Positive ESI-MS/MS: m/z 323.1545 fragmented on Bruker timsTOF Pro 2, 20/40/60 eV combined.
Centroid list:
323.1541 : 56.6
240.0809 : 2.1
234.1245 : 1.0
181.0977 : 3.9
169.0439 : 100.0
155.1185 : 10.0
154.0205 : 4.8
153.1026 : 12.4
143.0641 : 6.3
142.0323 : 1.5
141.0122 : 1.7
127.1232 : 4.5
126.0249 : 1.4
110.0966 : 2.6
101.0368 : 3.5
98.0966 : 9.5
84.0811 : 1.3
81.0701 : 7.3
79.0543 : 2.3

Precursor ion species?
[M+H]+
Formulas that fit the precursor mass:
C15H22N4O2S (+2.7 ppm), C10H23ClN8S (+5.4 ppm), C14H26O6S (+6.9 ppm), C14H21F3N2O3 (-9.9 ppm); 39 CHNOPSFCl formulas within 10 ppm
Which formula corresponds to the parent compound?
C15H22N4O2S
Major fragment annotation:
169.0439 C7H9N2OS+, 155.1185 C8H15N2O+, 153.1026 C8H13N2O+, 98.0966 C6H12N+, 81.0701 C6H9+
Please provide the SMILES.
CCc1nc(NC(=O)N2CC(=O)NC3CCCCC32)sc1C
